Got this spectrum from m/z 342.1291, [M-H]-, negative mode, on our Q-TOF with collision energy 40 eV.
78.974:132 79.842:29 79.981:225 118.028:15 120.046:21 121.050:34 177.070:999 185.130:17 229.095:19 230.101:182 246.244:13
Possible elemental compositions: C15H22FN3O3S (-0.6 ppm), C26H17N (+0.8 ppm), C16H15F2N7 (+2.0 ppm), C11H21F3N5O2P (-6.2 ppm), C13H26ClNO7 (-9.9 ppm); 61 CHNOPSFCl formulas within 10 ppm. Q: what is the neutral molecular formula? C15H22FN3O3S. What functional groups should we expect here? sulfonamide, urea, benzene ring, piperidine, aryl fluoride. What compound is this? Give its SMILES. NS(=O)(=O)CC1CCN(C(=O)NCCc2cccc(F)c2)CC1.
